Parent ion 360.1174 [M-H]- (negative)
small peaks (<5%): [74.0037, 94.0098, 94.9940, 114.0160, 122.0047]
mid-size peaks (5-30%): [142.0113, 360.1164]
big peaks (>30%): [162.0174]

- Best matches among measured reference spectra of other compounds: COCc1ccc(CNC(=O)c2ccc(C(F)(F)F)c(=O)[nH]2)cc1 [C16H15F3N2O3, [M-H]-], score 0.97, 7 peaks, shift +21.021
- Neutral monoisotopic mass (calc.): 361.1249
- Candidate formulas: C21H19N3OS (-0.6 ppm), C15H18F3N3O4 (-0.7 ppm), C12H28ClN3O3S2 (-3.8 ppm), C15H21F2N3O3S (-6.9 ppm), C16H16F5N3O (+9.2 ppm); 87 CHNOPSFCl formulas within 10 ppm
- Empirical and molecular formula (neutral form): C15H18F3N3O4
- For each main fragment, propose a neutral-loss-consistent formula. 162.0174 C6H3F3NO-; 142.0113 C6H2F2NO-; 114.0160 C5H2F2N-
- Groups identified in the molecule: amide, methoxy, pyridine, pyrrolidine, trifluoromethyl
- SMILES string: CNC(=O)C1(COC)CCCN1C(=O)c1ccc(C(F)(F)F)c(=O)[nH]1
- Instrument: Bruker timsTOF Pro 2
- Collision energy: stepped 20/40/60 eV
- Collision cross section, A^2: 174.2
